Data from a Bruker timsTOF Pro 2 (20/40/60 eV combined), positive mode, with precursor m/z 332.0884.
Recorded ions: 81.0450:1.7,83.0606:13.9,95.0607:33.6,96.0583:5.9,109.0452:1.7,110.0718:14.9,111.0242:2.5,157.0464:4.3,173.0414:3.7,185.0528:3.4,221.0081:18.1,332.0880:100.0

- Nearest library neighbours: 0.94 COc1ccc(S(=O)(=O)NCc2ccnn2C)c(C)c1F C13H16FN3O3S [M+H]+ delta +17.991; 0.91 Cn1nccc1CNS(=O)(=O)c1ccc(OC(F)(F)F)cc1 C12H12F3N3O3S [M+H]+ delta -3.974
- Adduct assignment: [M+H]+
- So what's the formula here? C13H15F2N3O3S
- Structure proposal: Cn1nccc1CNS(=O)(=O)c1ccc(OCC(F)F)cc1
